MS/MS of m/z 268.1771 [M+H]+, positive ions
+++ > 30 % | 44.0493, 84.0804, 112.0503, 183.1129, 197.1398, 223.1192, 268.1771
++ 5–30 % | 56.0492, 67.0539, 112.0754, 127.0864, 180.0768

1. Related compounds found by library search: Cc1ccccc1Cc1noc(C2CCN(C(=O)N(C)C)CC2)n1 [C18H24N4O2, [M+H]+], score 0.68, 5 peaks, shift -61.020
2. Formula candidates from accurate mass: C12H21N5O2 (+1.1 ppm), C9H22FN5O3 (-3.2 ppm), C7H22ClN9 (+4.3 ppm)
3. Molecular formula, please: C12H21N5O2
4. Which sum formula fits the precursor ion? C12H22N5O2+
5. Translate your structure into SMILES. C1CCC(c2nc(N(C)C)no2)CN1C(=O)NCC
6. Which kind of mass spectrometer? Orbitrap ID-X
7. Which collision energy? stepped or merged NCE 20/30/60
